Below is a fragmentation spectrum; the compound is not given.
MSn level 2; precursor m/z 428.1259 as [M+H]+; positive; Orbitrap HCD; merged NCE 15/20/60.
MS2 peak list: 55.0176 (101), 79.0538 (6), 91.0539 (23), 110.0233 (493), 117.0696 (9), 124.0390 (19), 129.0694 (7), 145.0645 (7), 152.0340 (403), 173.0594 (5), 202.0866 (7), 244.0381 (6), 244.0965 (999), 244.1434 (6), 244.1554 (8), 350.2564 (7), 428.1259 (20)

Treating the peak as [M+H]+ leaves a neutral of 428.1259 - 1.0073 = 427.1186 Da.
Elemental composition C23H22ClNO5 (-0.1 ppm, RDBE 13), picked from 112 formulas within 5 ppm.
Fragment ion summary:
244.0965 C14H14NO3+, loss of C9H9ClO2
152.0340 C7H6NO3+, loss of C16H17ClO2
110.0233 C5H4NO2+, loss of C18H19ClO3
55.0176 C3H3O+, loss of C20H20ClNO4
Bond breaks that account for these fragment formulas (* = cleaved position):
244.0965 *C(=O)CCN1C(=O)C2C3C=CC(C4CC34)C2C1=O
The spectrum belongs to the C23H22ClNO5 compound CC(OC(=O)CCN1C(=O)C2C3C=CC(C4CC34)C2C1=O)C(=O)c1cccc(Cl)c1.
